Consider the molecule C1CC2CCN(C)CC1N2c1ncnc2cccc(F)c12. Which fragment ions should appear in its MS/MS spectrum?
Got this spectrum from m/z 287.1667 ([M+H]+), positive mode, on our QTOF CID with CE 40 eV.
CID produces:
>30%: 96.081 [C6H10N+], 124.113 [C8H14N+], 149.052 [C8H6FN2+], 164.062 [C8H7FN3+], 176.062 [C9H7FN3+], 203.088, 230.109 [C13H13FN3+], 244.124 [C14H15FN3+]
5-30%: 81.070 [C6H9+], 82.066 [C5H8N+], 139.124 [C8H15N2+], 163.067, 187.067 [C11H8FN2+], 188.064 [C10H7FN3+], 202.078 [C11H9FN3+]
CCS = 160.4
